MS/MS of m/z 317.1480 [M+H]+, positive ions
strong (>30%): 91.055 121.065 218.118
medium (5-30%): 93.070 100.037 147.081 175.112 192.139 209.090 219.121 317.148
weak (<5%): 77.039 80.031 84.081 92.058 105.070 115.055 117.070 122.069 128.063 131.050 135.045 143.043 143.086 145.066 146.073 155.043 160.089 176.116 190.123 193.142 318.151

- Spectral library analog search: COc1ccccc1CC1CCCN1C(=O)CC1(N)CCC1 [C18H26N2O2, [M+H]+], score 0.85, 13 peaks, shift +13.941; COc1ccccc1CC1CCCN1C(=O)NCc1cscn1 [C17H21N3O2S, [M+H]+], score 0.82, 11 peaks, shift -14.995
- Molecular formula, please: C15H19F3N2O2
- Assign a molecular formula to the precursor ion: C15H20F3N2O2+
- What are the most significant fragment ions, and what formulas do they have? 218.118 C13H16NO2+, 121.065 C8H9O+, 91.055 C7H7+
- What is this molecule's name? 2-[(2-methoxyphenyl)methyl]-N-(2,2,2-trifluoroethyl)pyrrolidine-1-carboxamide
- Predicted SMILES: c1cccc(OC)c1CC1CCCN1C(=O)NCC(F)(F)F
- MS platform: Bruker timsTOF Pro 2
- Collision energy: 20/40/60 eV combined
- CCS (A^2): 166.7
